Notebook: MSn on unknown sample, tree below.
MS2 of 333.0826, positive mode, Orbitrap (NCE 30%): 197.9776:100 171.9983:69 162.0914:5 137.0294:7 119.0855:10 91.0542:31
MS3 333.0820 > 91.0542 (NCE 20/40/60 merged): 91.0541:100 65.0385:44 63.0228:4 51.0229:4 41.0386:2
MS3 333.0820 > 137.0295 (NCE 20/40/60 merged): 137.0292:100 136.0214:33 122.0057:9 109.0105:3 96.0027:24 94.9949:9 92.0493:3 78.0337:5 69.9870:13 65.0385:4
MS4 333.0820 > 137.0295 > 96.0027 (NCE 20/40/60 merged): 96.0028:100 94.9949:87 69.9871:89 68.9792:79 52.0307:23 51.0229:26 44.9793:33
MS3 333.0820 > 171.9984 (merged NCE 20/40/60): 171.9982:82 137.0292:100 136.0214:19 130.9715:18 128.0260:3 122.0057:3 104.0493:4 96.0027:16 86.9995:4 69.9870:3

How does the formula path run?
C17H18ClN2OS+ -(C10H11ClN2OS)-> C7H7+
C17H18ClN2OS+ -(C10H11ClNO)-> C7H7NS+ -(C2H3N)-> C5H4S+
C17H18ClN2OS+ -(C10H11NO)-> C7H7ClNS+
{"adduct": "[M+H]+", "formula": "C17H17ClN2OS", "smiles": "CC(CNC(=O)c1cc2sc(Cl)cc2n1C)c1ccccc1"}
